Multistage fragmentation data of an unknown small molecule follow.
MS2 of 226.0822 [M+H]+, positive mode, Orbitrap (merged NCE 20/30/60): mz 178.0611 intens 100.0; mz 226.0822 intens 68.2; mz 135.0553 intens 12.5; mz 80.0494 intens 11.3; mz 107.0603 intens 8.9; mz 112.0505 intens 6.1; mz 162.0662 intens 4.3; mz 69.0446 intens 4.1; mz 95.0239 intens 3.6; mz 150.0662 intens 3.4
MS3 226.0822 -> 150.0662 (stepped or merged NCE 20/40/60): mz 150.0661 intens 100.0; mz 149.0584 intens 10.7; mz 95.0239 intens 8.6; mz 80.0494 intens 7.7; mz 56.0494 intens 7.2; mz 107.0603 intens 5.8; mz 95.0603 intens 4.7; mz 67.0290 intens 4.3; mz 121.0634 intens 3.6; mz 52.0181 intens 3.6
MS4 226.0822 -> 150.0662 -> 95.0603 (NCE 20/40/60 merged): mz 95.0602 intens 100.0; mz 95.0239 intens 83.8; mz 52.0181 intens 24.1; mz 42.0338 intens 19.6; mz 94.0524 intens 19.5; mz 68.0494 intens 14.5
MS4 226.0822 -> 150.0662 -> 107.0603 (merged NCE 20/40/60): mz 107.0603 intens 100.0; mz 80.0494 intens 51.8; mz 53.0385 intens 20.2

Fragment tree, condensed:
C9H12N3O4+ -(C2H4O3)-> C7H8N3O+ -(C2HNO)-> C5H7N2+
C9H12N3O4+ -(C2H4O3)-> C7H8N3O+ -(CHNO)-> C6H7N2+
1. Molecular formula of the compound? C9H11N3O4
2. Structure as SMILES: N=c1ccn2c(n1)OC1C(O)C(CO)OC12
